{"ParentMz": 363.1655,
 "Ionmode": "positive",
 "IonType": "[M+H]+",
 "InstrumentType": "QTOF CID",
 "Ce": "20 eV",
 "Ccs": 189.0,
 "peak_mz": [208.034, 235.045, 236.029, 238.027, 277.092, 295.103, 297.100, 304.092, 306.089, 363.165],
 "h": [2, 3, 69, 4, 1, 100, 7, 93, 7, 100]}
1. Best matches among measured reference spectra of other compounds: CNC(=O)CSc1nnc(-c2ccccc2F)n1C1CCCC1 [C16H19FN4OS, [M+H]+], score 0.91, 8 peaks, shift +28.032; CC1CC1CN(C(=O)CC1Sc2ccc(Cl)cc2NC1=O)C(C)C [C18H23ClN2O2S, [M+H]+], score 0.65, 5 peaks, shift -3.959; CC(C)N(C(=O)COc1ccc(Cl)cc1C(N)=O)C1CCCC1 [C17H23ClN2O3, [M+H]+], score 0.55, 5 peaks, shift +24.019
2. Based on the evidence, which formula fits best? C18H23FN4OS
3. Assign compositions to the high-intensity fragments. 304.092 C15H15FN3OS+; 295.103 C13H16FN4OS+; 236.029 C10H7FN3OS+
4. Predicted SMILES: CC(C)NC(=O)CSc1nnc(-c2ccccc2F)n1C1CCCC1
